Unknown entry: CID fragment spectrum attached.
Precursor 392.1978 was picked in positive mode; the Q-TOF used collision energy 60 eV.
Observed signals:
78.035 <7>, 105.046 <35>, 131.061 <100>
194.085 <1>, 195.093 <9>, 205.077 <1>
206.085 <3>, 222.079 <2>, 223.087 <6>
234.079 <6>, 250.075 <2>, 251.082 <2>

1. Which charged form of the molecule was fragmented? [M+H]+
2. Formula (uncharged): C23H25N3O3
3. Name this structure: N-cyclopropyl-3-({imidazo[1,2-a]pyridin-2-yl}methoxy)-N-[(oxolan-3-yl)methyl]benzamide
4. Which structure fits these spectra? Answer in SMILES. O=C(c1cccc(OCc2cn3ccccc3n2)c1)N(CC1CCOC1)C1CC1
